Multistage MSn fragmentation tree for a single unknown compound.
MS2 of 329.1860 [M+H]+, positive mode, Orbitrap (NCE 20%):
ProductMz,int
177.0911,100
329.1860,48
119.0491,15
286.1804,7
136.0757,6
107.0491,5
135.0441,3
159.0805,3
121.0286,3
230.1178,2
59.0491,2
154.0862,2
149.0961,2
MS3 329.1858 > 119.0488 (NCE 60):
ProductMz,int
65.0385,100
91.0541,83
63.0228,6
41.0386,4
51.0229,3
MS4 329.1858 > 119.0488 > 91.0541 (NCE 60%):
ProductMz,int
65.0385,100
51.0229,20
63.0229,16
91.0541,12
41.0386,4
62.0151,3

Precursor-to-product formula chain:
C19H25N2O3+ -(C11H18N2O2)-> C8H7O+ -(CO)-> C7H7+
MolecularFormula: C19H24N2O3
Suggested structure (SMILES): CCCCOc1ccccc1C(=O)Nc1onc2c1CC(C)CC2
What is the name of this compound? 2-butoxy-N-(5-methyl-4,5,6,7-tetrahydro-2,1-benzoxazol-3-yl)benzamide
